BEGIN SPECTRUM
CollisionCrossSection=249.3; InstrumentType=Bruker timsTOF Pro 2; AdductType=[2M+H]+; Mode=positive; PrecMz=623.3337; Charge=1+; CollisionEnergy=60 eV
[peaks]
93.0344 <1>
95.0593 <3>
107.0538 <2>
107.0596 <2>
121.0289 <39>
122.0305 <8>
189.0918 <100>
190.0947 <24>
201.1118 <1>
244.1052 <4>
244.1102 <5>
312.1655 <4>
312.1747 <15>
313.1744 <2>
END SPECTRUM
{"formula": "C18H21N3O2", "precursor_ion": "C36H43N6O4+", "fragments": "189.0918 C12H13O2+, 121.0289 C7H5O2+", "rdbe": "10", "smiles": "C1CN(C(=O)c2cccc(OC3CCCC3)c2)Cc2cn[nH]c21"}
